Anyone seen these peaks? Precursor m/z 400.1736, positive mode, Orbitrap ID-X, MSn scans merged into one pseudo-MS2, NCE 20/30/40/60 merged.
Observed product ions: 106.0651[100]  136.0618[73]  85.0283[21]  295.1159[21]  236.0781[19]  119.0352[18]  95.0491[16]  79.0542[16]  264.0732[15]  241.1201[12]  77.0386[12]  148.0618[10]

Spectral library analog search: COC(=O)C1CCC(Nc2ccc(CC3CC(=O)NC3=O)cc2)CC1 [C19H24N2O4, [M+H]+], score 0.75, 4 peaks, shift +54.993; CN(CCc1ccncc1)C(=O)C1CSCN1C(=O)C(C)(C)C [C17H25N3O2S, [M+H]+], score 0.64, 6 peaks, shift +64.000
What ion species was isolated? [M+H]+
Neutral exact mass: 399.1655
Formula: C18H21N7O4
Proposed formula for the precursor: C18H22N7O4+
Top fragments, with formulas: 295.1159 C11H15N6O4+; 236.0781 C9H10N5O3+; 136.0618 C5H6N5+; 106.0651 C7H8N+; 85.0283 C4H5O2+
Is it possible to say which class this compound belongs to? Nucleosides, nucleotides, and analogues / Purine nucleosides
Can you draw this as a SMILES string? CNC(=O)C1OC(n2cnc3c(NCc4ccc(N)cc4)ncnc32)C(O)C1O
Give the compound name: Ab-meca
